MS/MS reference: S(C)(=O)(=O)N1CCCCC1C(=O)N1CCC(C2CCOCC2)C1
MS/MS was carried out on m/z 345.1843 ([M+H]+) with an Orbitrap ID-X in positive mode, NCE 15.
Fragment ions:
large [over 30%] at m/z 162.0584,345.1842.
medium [5 to 30%] at m/z 156.1383,262.1109.
